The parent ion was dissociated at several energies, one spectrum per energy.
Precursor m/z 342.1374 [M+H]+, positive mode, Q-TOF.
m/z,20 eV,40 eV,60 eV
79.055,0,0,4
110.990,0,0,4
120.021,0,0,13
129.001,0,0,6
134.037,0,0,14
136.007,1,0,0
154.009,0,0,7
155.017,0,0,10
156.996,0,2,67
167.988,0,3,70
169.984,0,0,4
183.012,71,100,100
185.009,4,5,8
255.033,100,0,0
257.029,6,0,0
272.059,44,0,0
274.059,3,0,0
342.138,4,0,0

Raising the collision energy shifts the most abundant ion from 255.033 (C11H11O5S+) to 183.012 (C8H7O3S+).
FRAGMENTS	272.059 C11H14NO5S+; 255.033 C11H11O5S+; 183.012 C8H7O3S+; 156.996 C6H5O3S+; 134.037 C8H6O2+; 120.021 C7H4O2+
FORMULA	C16H23NO5S
SMILES	CCC(C)(C)NC(=O)CCS(=O)(=O)c1ccc2c(c1)OCCO2
